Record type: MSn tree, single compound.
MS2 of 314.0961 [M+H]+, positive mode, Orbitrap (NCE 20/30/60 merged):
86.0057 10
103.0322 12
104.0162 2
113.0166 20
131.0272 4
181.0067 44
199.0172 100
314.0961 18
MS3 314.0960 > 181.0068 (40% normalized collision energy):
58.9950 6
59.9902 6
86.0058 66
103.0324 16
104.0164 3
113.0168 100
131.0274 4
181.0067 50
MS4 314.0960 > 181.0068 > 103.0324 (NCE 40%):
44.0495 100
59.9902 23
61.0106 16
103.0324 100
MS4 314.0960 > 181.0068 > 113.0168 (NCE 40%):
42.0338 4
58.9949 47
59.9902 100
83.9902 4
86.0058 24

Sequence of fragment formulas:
C16H16N3O2S+ -(C9H11N)-> C7H5N2O2S+ -(C3O2)-> C4H5N2S+
Formula	C16H15N3O2S
Smiles	CC1Cc2ccccc2N1C(=O)c1cnc2n(c1=O)CCS2
